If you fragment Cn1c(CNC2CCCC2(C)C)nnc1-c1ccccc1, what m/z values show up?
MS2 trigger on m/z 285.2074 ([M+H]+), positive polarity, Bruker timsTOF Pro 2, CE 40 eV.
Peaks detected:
30-100% at m/z 160.0872 [C9H10N3+].
5-30% at m/z 119.0611	97.1017 [C7H13+].
0-5% at m/z 126.1282 [C8H16N+]	118.0655	77.0391 [C6H5+]	172.0874 [C10H10N3+]	133.0761.
Collision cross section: 175.7
